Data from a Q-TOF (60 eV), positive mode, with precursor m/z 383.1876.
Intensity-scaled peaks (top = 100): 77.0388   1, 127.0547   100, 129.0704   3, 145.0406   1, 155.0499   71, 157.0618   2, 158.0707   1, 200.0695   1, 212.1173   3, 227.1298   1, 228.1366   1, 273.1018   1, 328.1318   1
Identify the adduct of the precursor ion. [M+H]+. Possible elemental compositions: C24H22N4O (+2.5 ppm), C16H26N6O3S (+4.2 ppm), C13H30N6O3S2 (-4.6 ppm), C13H24F2N6O5 (+7.1 ppm), C24H27FOS (+9.6 ppm); 76 CHNOPSFCl formulas within 10 ppm. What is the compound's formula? C24H22N4O. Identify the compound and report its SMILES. O=C(Nc1cccc(-c2nnc3n2CCCCC3)c1)c1ccc2ccccc2c1.
